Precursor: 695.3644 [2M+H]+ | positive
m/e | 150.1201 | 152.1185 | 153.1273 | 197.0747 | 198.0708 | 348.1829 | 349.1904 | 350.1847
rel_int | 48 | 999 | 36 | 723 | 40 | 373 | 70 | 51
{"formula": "C17H25N5OS", "fragments": "198.0708 C8H12N3OS+; 197.0747 C9H13N2OS+; 152.1185 C8H14N3+", "smiles": "Cc1nc(CC(C)C)c(NC(=O)N2CCC(c3c[nH]cn3)CC2)s1", "instrument": "Bruker timsTOF Pro 2", "collision_energy": "40 eV", "ccs": "268.1"}
